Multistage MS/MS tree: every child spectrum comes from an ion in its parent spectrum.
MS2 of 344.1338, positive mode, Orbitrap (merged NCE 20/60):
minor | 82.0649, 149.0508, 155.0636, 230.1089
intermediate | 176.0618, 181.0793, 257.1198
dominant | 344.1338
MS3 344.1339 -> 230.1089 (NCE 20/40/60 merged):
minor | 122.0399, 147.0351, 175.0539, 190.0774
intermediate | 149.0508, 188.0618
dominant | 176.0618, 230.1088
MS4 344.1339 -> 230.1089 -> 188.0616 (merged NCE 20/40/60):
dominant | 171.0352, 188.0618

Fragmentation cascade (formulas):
C17H19FN5S+ -(C4H6N2S)-> C13H13FN3+ -(C3H6)-> C10H7FN3+
Adduct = [M+H]+
Formula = C17H18FN5S
Name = 4-[4-(5-ethyl-1,3,4-thiadiazol-2-yl)piperidin-1-yl]-6-fluoroquinazoline
Smiles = CCc1nnc(C2CCN(c3ncnc4ccc(F)cc34)CC2)s1
